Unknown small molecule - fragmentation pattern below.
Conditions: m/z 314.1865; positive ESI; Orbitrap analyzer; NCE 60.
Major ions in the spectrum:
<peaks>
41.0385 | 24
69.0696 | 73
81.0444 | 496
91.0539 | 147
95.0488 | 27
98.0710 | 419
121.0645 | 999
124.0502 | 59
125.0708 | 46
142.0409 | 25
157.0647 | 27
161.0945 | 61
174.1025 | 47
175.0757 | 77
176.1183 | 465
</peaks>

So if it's [M+H]+, the molecule itself is 314.1865 - 1.0073 = 313.1792 Da.
At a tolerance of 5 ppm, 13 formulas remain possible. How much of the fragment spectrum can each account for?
C18H23N3O2 +0.6 ppm, 100%
C11H23N9S -1.6 ppm, 60%
C15H24FN3O3 -3.0 ppm, 95%
C13H24ClN7 +3.4 ppm, 57%
The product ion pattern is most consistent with C18H23N3O2 (mass error +0.6 ppm, RDBE 9).
Diagnostic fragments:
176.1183 C10H14N3+, loss of C8H10O2
121.0645 C8H9O+, loss of C10H15N3O
98.0710 C4H8N3+, loss of C14H16O2
91.0539 C7H7+, loss of C11H17N3O2; benzyl/tropylium
81.0444 C4H5N2+, loss of C14H19NO2
Possible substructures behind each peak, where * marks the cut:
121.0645 *Cc1cccc(OC)c1
98.0710 *Nc1cnn(*)c1C
91.0539 *Cc1cccc(*)c1
81.0444 *c1cnn(*)c1C
The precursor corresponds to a C18H23N3O2 species with structure COc1cccc(CC(=O)Nc2cnn(C3CCCC3)c2C)c1.
